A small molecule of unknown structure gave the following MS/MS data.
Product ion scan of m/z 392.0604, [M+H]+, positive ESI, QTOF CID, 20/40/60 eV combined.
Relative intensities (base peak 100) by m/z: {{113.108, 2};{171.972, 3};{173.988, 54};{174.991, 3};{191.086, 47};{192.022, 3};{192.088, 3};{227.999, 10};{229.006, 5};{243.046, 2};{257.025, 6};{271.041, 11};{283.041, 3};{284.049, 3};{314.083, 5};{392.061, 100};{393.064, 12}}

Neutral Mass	391.0524
Precursor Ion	C15H20Cl2N3O3S+
Fragments	314.083 C14H18Cl2N3O+, 271.041 C12H13Cl2N2O+, 257.025 C11H11Cl2N2O+
Formula	C15H19Cl2N3O3S
Rdbe	7
Groups	lactam; tertiary amine; sulfonamide; benzene ring; piperazine; aryl chloride
Smiles	CS(=O)(=O)N1CCN(C2CCN(c3ccc(Cl)cc3Cl)C2=O)CC1
